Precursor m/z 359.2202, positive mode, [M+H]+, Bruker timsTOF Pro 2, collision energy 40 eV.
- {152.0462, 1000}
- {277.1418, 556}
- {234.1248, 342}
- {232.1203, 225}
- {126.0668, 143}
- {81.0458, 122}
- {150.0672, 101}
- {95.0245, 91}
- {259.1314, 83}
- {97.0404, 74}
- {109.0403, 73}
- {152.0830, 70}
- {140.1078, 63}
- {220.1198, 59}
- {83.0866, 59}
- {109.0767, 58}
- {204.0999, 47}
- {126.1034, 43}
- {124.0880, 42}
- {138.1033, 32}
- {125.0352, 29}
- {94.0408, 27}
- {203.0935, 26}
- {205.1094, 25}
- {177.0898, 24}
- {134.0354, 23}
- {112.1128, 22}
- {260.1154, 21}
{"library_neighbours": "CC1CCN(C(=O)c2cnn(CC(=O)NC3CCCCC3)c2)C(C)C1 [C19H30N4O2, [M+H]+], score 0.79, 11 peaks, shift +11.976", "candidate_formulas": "C18H26N6O2 (+3.3 ppm), C15H30ClF3N4 (+5.1 ppm), C15H30N6O2S (-6.1 ppm), C12H31FN6O3S (-9.3 ppm); 41 CHNOPSFCl formulas within 10 ppm", "formula": "C18H26N6O2", "fragments": "277.1418 C12H17N6O2+; 234.1248 C12H16N3O2+; 152.0462 C6H6N3O2+", "groups": "amide; pyrazole", "smiles": "CCc1nn(C)cc1NC(=O)c1cnn(CC(=O)NC2CCCCC2)c1"}
